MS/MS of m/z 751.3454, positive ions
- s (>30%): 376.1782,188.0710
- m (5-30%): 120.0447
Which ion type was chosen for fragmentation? [2M+H]+. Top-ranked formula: C21H21N5O2. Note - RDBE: 14. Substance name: 4-cyclopropaneamido-N-[2-(3-ethyl-1H-1,2,4-triazol-5-yl)phenyl]benzamide. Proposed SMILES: CCc1n[nH]c(-c2ccccc2NC(=O)c2ccc(NC(=O)C3CC3)cc2)n1. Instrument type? Bruker timsTOF Pro 2. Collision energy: stepped 20/40/60 eV. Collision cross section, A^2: 255.4.
